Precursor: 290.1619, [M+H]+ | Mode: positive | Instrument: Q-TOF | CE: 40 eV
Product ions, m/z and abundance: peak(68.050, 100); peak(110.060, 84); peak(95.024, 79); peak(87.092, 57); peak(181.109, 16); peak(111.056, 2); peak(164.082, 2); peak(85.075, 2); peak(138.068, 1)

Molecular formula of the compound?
C14H19N5O2
Structural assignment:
Cc1onc(C)c1CN1CCN(C(=O)c2cn[nH]c2)CC1
